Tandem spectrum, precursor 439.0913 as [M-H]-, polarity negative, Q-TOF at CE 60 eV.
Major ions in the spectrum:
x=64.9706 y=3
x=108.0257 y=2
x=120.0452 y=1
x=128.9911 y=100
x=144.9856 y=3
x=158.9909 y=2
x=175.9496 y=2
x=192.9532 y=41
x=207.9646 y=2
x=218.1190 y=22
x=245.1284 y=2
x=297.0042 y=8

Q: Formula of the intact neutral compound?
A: C20H22ClFN2O4S
Q: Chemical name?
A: 4-[(3-chloro-4-fluorobenzenesulfonamido)methyl]-N-[(oxan-2-yl)methyl]benzamide
Q: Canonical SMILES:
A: O=C(NCC1CCCCO1)c1ccc(CNS(=O)(=O)c2ccc(F)c(Cl)c2)cc1
